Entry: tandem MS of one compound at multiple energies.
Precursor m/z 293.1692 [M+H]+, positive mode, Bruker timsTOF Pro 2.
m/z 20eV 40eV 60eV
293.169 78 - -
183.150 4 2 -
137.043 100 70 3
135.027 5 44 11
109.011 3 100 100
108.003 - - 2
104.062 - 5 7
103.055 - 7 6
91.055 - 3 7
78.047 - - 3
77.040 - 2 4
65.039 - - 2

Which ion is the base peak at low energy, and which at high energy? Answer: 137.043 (C8H9S+) and 109.011 (C6H5S+), respectively.
Q: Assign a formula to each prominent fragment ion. 137.043 C8H9S+, 135.027 C8H7S+, 109.011 C6H5S+. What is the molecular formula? C16H24N2OS. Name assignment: 3-{1-[2-(phenylsulfanyl)ethyl]piperidin-3-yl}propanamide. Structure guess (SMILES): NC(=O)CCC1CCCN(CCSc2ccccc2)C1.
